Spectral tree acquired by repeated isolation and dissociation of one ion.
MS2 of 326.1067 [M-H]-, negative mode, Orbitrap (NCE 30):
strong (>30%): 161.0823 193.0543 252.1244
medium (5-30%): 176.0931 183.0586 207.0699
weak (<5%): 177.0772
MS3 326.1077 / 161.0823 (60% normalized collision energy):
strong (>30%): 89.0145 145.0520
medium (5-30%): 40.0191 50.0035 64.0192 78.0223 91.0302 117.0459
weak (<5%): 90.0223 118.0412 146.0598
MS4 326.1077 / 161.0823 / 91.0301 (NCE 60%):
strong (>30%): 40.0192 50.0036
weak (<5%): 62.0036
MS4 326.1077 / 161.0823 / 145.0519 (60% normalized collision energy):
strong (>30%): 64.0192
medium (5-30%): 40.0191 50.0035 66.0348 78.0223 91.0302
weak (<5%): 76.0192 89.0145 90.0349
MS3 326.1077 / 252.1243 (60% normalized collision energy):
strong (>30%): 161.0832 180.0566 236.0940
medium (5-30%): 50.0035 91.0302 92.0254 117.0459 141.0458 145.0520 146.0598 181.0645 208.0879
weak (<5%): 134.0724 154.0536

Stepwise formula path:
C16H16N5OS-, minus C8H7NOS gives C8H9N4-, minus CH4 gives C7H5N4-
{"formula": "C16H17N5OS", "smiles": "CC(C)c1nnc2ccc(SCC(=O)Nc3ccccc3)nn12"}
